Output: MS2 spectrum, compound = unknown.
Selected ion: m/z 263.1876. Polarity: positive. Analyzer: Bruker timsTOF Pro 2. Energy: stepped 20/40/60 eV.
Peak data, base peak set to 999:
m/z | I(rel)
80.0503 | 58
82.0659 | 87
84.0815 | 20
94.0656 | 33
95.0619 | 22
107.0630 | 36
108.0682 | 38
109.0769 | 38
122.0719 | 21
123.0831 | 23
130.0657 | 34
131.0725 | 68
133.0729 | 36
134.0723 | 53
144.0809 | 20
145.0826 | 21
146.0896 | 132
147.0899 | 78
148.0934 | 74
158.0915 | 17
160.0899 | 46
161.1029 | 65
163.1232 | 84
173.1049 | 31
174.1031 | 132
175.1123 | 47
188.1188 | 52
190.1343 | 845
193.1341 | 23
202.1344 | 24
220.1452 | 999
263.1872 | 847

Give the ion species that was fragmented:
[M+H]+
Assign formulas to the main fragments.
220.1452 C12H18N3O+, 190.1343 C11H16N3+, 188.1188 C11H14N3+, 174.1031 C10H12N3+, 134.0723 C7H8N3+, 108.0682 C6H8N2+, 82.0659 C5H8N+, 80.0503 C5H6N+
Formula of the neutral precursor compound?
C14H22N4O
Identify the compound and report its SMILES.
CC1CN(c2ncnc3c2CN(C)CC3)CC1CO
Which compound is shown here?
rac-[(3R,4R)-4-methyl-1-{6-methyl-5H,6H,7H,8H-pyrido[4,3-d]pyrimidin-4-yl}pyrrolidin-3-yl]methanol
